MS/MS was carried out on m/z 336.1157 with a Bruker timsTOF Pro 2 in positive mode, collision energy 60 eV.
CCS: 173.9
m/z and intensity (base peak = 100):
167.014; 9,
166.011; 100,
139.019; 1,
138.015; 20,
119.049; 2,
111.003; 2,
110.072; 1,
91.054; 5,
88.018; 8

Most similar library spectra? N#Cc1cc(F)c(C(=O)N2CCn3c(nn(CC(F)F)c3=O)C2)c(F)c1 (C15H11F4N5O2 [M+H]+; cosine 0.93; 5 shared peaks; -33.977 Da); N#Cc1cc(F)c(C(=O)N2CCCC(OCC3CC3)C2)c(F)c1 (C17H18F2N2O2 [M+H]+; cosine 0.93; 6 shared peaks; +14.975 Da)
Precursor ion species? [M+H]+
Molecular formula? C16H15F2N3O3
Major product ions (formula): 166.011 C8H2F2NO+, 138.015 C7H2F2N+, 91.054 C7H7+
SMILES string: N#Cc1cc(F)c(C(=O)N2CC3COCCC3(C(N)=O)C2)c(F)c1
